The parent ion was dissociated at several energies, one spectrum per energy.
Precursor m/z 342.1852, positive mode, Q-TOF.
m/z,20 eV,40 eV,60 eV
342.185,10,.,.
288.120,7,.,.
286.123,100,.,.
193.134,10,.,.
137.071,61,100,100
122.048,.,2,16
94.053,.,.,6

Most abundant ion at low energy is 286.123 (C12H20N3O3S+); at high energy it is 137.071 (C7H9N2O+).
{"adduct": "[M+H]+", "fragments": "286.123 C12H20N3O3S+; 137.071 C7H9N2O+", "formula": "C16H27N3O3S", "smiles": "CC(C)c1cc(C(=O)N(C)C2CCS(=O)(=O)C2)nn1C(C)(C)C"}
